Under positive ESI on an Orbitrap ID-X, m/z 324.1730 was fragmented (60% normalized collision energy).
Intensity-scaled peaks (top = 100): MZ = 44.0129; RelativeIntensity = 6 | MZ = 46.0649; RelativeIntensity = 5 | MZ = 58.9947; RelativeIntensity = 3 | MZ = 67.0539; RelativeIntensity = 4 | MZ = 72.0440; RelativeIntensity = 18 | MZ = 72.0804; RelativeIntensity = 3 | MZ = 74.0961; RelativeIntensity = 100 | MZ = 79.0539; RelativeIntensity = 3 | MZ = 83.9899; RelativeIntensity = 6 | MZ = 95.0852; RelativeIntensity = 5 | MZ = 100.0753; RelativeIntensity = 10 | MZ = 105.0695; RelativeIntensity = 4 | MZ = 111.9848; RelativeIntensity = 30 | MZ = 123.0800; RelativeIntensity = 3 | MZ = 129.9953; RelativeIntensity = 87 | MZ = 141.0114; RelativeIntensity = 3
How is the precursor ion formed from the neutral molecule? [M+H]+. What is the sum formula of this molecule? C16H25N3O2S. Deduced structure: CCN(CC)C(=O)CCC1CCN(C(=O)c2ccsn2)CC1.
